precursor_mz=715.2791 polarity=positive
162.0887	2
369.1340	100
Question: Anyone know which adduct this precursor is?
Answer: [2M+Na]+
Question: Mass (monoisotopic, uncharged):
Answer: 346.1441
Question: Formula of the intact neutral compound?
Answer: C17H19FN4O3
Question: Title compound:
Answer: 3-{1-[2-(4-fluorophenyl)-2H-1,2,3-triazole-4-carbonyl]piperidin-2-yl}propanoic acid
Question: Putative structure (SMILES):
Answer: O=C(O)CCC1CCCCN1C(=O)c1cnn(-c2ccc(F)cc2)n1
Question: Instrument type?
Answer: Bruker timsTOF Pro 2
Question: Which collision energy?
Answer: 40 eV
Question: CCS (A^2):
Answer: 256.4
